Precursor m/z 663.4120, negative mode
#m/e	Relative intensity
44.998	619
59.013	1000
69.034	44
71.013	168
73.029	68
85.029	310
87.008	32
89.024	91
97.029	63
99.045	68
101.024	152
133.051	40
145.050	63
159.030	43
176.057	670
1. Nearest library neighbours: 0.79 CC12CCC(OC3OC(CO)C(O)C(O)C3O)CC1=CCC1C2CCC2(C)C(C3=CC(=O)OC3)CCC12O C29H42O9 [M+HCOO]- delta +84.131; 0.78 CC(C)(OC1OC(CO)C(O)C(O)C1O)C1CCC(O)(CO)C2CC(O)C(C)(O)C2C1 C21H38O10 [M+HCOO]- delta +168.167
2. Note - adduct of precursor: [M+HCOO]-
3. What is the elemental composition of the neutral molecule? C36H58O8
4. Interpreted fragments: 159.030 C6H7O5-; 133.051 C5H9O4-; 87.008 C3H3O3-; 44.998 CHO2-
5. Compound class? Lipids and lipid-like molecules / Prenol lipids
6. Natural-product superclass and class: Terpenoids; Triterpenoids
7. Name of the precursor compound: Prosapogenin D
8. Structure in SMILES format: CC1OC(OC2CCC3(C)C(CCC4(C)C3C=CC3=C5CC(C)(C)CCC5(CO)C(O)CC34C)C2(C)CO)C(O)C(O)C1O
9. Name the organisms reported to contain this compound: Bupleurum chinense, Bupleurum smithii
10. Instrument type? Orbitrap ID-X
11. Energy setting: NCE 60%
